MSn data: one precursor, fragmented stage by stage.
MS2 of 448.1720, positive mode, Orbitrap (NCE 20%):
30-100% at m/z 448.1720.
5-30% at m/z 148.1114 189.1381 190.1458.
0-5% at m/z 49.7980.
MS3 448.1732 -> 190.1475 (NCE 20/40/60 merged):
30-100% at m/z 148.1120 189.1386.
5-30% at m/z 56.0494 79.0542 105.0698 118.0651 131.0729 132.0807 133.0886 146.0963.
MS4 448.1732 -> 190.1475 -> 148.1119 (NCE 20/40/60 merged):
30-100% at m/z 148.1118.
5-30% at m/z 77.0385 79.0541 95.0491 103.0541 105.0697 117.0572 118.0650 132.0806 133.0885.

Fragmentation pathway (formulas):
C22H30N3O3S2+ -(C10H12NO3S2)-> C12H18N2+ -(C2H4N)-> C10H14N+
1. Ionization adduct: [M+H]+
2. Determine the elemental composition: C22H29N3O3S2
3. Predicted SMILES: S(=O)(=O)(c1cc2c(s1)CCN(C(=O)CC)C2)N1CCN(c2cc(C)ccc2C)CC1
4. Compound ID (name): 1-(2-{[4-(2,5-DIMETHYLPHENYL)PIPERAZIN-1-YL]SULFONYL}-4H,5H,6H,7H-THIENO[3,2-C]PYRIDIN-5-YL)PROPAN-1-ONE
